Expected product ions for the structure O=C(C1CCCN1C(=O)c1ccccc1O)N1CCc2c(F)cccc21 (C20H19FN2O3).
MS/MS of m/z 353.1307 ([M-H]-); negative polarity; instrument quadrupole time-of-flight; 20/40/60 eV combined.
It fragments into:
m/z: 136.056 rel: 100; m/z: 134.042 rel: 58; m/z: 172.077 rel: 48; m/z: 144.045 rel: 34; m/z: 165.023 rel: 4
CCS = 187.5
